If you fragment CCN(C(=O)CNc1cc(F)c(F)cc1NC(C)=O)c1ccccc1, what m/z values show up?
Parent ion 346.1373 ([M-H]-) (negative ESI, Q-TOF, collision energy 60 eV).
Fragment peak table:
92.0513 18
113.0139 6
118.0666 18
120.0830 6
128.0313 4
133.0211 7
138.0159 7
142.0338 2
143.0424 3
153.0273 100
167.0426 5
168.0126 2
179.0426 2
181.0218 15
183.0364 2
216.0495 5
217.0593 15
